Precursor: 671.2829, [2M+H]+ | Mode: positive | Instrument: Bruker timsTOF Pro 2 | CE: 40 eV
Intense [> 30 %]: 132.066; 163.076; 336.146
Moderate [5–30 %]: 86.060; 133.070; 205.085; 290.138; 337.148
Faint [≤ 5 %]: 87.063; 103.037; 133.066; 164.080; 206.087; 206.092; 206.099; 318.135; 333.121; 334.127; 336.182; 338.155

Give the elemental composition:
C17H21NO6
Deduce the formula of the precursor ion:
C34H43N2O12+
Interpreted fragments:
336.146 C17H22NO6+; 318.135 C17H20NO5+; 290.138 C16H20NO4+; 205.085 C12H13O3+; 163.076 C10H11O2+; 132.066 C5H10NO3+; 86.060 C4H8NO+
Tentative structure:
O=C(O)C1COCCN1C(=O)CCc1ccc2c(c1)OCCCO2
